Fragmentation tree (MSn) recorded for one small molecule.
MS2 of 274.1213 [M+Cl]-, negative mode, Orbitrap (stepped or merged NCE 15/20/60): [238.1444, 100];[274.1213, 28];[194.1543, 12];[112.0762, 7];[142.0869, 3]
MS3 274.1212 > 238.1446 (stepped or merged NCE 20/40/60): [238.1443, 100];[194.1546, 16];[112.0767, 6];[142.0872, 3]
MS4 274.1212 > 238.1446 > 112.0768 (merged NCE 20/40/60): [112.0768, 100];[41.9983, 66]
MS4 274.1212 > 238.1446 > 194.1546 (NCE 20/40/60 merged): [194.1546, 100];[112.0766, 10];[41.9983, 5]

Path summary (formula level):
C13H21ClNO3- -(ClH)-> C13H20NO3- -(C7H10O2)-> C6H10NO-
C13H21ClNO3- -(ClH)-> C13H20NO3- -(CO2)-> C12H20NO-
Formula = C13H21NO3
Smiles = O=C(O)C1CCC(NC(=O)C2CCCC2)CC1
